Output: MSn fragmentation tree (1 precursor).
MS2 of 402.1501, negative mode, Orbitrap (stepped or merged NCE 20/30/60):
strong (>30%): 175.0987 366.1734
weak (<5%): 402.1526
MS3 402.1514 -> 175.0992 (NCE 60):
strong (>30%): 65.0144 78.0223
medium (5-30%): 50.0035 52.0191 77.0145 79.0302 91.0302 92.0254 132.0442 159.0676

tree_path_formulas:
C20H22ClFN5O- -(C11H11ClFNO)-> C9H11N4-
What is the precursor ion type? [M+Cl]-. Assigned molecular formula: C20H22FN5O. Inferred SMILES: n1nc(C(C)C)n2cc(NC(=O)NC3CC(c4cccc(F)c4)C3)ccc12.
